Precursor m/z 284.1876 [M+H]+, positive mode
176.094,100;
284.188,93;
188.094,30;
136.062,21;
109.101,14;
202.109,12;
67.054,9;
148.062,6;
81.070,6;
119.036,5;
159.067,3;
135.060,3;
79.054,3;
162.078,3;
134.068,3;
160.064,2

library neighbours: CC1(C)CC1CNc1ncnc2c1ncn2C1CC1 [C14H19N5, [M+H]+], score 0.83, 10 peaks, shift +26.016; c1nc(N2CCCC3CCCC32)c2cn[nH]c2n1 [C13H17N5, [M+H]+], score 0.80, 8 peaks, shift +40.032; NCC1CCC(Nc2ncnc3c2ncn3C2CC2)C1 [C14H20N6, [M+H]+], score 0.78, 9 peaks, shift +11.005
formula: C16H21N5
diagnostic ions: 136.062 = protonated adenine
smiles: c12ncnc(NC3CC34CCCCC4)c1ncn2C1CC1
instrument: Bruker timsTOF Pro 2
collision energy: 20/40/60 eV combined
ccs: 171.5
